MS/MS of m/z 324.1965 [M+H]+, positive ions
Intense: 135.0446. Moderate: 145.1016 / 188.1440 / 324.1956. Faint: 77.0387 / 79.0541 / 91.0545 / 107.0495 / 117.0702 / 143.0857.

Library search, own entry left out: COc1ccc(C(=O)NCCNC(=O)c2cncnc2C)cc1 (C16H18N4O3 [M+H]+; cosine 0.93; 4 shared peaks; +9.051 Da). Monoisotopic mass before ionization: 323.1885. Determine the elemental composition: C21H25NO2. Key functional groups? carboxylic acid, tertiary amine, benzene ring. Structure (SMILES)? CC1(c2ccccc2)CCCN(Cc2cccc(C(=O)O)c2)CC1. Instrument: Bruker timsTOF Pro 2. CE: 40 eV. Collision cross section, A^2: 184.3.
